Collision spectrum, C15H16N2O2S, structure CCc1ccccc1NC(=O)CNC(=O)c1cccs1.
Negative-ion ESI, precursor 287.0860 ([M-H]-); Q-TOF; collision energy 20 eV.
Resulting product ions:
# short (below 5%)
82.997 [C4H3S-]; 120.082 [C8H10N-]
# medium (5-30%)
165.997 [C7H4NO2S-]; 175.088 [C10H11N2O-]
# tall (above 30% of base peak)
203.083 [C11H11N2O2-]; 287.086 [C15H15N2O2S-]
